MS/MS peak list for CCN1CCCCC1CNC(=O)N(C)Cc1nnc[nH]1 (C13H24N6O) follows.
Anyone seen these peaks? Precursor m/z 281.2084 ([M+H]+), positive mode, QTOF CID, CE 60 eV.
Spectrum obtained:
70.041:100[C2H4N3+] 72.082:35[C4H10N+] 77.039:11[C6H5+] 79.055:32[C6H7+] 81.070:29[C6H9+] 82.030:25[C4H4NO+] 82.040:94[C3H4N3+] 84.082:24[C5H10N+] 85.040:6[C3H5N2O+] 96.081:37[C6H10N+] 98.097:39[C6H12N+] 112.112:7[C7H14N+] 124.112:7[C8H14N+] 126.128:57[C8H16N+] 141.103:66[C7H13N2O+] 169.134:13[C9H17N2O+]
